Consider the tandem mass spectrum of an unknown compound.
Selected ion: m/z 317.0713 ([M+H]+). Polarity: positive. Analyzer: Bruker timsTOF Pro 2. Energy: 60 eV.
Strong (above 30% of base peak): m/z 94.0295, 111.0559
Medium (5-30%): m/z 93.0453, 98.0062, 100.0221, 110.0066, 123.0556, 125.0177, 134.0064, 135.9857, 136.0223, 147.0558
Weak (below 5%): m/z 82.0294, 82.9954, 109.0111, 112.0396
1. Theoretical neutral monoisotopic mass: 316.0630
2. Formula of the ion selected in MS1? C14H13N4O3S+
3. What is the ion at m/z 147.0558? C8H7N2O+
4. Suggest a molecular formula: C14H12N4O3S
5. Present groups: amide; phenol; pyridine; thiophene
6. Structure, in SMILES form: O=C(CCc1nc(-c2ccsc2)no1)Nc1ncccc1O
